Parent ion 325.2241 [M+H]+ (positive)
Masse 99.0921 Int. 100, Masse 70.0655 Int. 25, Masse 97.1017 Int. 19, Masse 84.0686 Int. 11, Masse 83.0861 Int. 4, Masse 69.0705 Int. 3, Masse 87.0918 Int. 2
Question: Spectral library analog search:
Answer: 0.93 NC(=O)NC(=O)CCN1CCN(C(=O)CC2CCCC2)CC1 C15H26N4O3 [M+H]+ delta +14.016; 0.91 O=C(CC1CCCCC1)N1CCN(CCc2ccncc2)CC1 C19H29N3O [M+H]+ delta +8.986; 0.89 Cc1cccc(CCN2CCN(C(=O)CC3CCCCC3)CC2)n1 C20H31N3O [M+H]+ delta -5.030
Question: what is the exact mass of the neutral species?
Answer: 324.2161
Question: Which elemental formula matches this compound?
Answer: C16H28N4O3
Question: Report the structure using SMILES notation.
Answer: NC(=O)NC(=O)CCN1CCN(C(=O)CC2CCCCC2)CC1
Question: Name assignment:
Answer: {3-[4-(2-cyclohexylacetyl)piperazin-1-yl]propanoyl}urea
Question: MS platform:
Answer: Bruker timsTOF Pro 2
Question: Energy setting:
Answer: 60 eV
Question: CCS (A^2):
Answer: 190.4
